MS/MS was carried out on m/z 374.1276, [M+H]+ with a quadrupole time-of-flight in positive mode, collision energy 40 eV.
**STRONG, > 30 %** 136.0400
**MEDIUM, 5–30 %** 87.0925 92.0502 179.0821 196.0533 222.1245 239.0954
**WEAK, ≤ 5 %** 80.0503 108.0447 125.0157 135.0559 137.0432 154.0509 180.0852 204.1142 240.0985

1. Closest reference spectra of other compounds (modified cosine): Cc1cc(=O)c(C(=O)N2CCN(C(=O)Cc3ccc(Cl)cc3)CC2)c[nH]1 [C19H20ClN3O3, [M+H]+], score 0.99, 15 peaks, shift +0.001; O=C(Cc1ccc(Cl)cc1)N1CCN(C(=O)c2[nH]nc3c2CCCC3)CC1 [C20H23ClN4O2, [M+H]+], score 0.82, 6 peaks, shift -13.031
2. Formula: C19H20ClN3O3
3. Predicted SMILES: Cc1cc(=O)c(C(=O)N2CCN(C(=O)Cc3cccc(Cl)c3)CC2)c[nH]1
